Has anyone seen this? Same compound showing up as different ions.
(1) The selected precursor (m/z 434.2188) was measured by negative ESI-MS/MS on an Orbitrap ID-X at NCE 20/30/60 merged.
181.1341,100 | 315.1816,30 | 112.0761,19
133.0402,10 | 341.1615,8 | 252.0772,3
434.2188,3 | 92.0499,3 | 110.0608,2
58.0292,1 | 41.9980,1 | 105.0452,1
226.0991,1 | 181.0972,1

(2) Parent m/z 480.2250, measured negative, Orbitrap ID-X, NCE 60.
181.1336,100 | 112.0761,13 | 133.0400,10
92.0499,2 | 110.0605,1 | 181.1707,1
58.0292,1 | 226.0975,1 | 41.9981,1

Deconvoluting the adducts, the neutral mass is 435.2261 from 434.2188 as [M-H]-, 435.2268 from 480.2250 as [M+HCOO]-.
1. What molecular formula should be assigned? C24H29N5O3
2. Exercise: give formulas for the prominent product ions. from the [M-H]- precursor, 341.1615 C18H21N4O3-; 315.1816 C17H23N4O2-; 252.0772 C14H10N3O2-; 181.1341 C10H17N2O-; 133.0402 C7H5N2O-
3. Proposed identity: N3-(CYCLOPROPYLMETHYL)-N1-{4-[(PHENYLCARBAMOYL)AMINO]PHENYL}PIPERIDINE-1,3-DICARBOXAMIDE
4. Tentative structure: O=C(Nc1ccccc1)Nc1ccc(NC(=O)N2CCCC(C(=O)NCC3CC3)C2)cc1
